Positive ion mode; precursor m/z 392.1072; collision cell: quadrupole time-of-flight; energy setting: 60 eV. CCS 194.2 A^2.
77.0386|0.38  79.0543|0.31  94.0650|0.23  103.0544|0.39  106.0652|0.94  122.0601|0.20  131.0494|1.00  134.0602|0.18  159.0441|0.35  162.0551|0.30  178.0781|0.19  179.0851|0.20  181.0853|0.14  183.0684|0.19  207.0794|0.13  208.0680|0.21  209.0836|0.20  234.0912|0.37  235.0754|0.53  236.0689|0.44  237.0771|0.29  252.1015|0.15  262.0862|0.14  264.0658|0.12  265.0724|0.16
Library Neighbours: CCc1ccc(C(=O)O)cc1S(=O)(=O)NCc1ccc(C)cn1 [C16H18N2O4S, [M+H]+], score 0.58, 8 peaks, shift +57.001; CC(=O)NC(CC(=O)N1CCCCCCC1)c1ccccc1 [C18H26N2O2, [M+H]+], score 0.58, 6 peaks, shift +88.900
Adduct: [M+H]+
Formula: C21H17N3O3S
Diagnostic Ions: 77.0386 = phenyl
Groups: amide; phenol; thioether; benzene ring; furan; pyrimidine
Name: N-(2-hydroxy-4-methylphenyl)-3-[(pyrimidin-2-ylsulfanyl)methyl]-1-benzofuran-2-carboxamide
Smiles: Cc1ccc(NC(=O)c2oc3ccccc3c2CSc2ncccn2)c(O)c1
